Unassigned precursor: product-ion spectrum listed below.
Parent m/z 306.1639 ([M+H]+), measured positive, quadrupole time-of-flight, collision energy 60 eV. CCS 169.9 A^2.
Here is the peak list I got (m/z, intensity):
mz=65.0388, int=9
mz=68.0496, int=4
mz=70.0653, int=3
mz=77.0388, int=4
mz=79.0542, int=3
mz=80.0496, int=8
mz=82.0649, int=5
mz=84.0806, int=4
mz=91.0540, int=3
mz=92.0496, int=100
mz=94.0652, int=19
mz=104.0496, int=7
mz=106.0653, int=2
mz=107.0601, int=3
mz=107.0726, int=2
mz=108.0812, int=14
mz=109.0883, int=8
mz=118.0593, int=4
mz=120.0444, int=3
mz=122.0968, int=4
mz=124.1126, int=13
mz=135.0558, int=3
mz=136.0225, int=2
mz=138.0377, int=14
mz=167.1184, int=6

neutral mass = 305.1562
precursor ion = C16H24N3OS+
formula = C16H23N3OS
smiles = N(C(=O)c1ncccc1CSC)C1CN(C2CC2)CC1C
